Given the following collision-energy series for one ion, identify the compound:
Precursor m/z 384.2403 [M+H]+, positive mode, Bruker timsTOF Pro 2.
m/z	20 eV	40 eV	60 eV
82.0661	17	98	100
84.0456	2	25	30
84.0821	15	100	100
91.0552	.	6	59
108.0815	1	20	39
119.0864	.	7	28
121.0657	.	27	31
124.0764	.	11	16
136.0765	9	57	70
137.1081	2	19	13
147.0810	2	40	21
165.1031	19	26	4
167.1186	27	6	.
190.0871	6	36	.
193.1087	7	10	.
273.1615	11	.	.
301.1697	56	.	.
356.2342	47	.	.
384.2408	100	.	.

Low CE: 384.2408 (C21H30N5O2+) most intense. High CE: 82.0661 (C5H8N+) most intense.
{"fragments": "190.0871 C11H12NO2+, 147.0810 C10H11O+, 121.0657 C8H9O+, 119.0864 C9H11+, 91.0552 C7H7+, 84.0821 C5H10N+, 84.0456 C4H6NO+, 82.0661 C5H8N+", "formula": "C21H29N5O2", "name": "4-{5-methyl-4-[4-(4-methylphenoxy)piperidine-1-carbonyl]-1H-1,2,3-triazol-1-yl}piperidine", "smiles": "Cc1ccc(OC2CCN(C(=O)c3nnn(C4CCNCC4)c3C)CC2)cc1"}
